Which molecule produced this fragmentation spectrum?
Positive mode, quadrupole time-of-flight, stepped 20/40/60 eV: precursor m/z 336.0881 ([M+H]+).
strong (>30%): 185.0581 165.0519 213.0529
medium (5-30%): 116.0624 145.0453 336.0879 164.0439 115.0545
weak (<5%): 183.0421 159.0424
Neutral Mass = 335.0803
Formula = C14H16F3NO3S
Groups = amide; benzene ring; trifluoromethyl
Smiles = CS(=O)(=O)CCNC(=O)C1(c2cccc(C(F)(F)F)c2)CC1
